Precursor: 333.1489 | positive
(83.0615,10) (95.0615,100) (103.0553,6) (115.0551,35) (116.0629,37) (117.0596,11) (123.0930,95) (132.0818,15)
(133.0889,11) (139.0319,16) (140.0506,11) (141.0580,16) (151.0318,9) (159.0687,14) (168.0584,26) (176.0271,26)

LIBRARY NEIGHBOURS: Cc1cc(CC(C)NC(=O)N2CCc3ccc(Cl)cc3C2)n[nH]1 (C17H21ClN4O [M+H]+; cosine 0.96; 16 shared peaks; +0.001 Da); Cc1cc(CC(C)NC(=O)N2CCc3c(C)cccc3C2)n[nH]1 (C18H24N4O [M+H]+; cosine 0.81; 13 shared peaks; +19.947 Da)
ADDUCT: [M+H]+
NEUTRAL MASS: 332.1404
FORMULA: C17H21ClN4O
SMILES: Cc1cc(CC(C)NC(=O)N2CCc3c(Cl)cccc3C2)n[nH]1
INSTRUMENT: Bruker timsTOF Pro 2
COLLISION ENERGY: 60 eV
CCS: 182.7
